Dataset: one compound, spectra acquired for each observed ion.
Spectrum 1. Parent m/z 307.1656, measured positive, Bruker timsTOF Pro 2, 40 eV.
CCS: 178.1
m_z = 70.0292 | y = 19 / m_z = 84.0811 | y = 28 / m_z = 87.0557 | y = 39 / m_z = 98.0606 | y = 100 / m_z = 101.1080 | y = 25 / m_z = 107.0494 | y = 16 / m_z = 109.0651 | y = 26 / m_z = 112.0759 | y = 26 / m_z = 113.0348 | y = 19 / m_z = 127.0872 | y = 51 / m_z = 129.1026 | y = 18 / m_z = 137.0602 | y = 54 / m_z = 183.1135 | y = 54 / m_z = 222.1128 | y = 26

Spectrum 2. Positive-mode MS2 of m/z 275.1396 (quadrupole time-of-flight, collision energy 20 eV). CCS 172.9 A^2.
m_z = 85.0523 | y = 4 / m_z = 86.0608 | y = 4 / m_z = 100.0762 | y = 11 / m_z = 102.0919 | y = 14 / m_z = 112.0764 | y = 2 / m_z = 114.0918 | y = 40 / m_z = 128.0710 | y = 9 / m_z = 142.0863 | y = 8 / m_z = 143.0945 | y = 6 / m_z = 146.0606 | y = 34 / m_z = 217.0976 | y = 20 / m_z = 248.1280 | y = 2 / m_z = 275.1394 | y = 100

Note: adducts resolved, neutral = 306.1583 from 307.1656 as [M+H]+; 306.1585 from 275.1396 as [M+H-CH3OH]+.
{"formula": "C16H22N2O4", "fragments": "from the [M+H]+ precursor, 183.1135 C9H15N2O2+; 137.0602 C8H9O2+; 127.0872 C6H11N2O+; 98.0606 C5H8NO+; 87.0557 C3H7N2O+", "smiles": "CCC1C(=O)NCCN1C(=O)CCOc1ccc(OC)cc1"}
